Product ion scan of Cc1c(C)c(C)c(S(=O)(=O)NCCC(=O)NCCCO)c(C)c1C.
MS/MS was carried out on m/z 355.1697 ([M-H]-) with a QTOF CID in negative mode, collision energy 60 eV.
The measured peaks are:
mass:
78.973 116.072 163.107 226.091
Abund:
100 2 8 52
CCS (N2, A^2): 188.0
